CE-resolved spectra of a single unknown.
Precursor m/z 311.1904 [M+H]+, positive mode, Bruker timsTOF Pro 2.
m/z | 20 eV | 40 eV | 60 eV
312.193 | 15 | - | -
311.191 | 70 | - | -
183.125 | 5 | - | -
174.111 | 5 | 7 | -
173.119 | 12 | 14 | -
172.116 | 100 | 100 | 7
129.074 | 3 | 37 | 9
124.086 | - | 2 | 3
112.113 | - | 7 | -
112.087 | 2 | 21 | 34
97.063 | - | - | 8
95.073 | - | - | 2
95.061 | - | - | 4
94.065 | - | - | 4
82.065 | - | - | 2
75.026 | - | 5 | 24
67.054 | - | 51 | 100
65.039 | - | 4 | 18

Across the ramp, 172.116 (C9H18NS+) is the base peak at the low end and 67.054 (C5H7+) at the high end.
1. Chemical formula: C15H26N4OS
2. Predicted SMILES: CCSC1CCC(N(C)CC(=O)Nc2cc(C)nn2C)C1
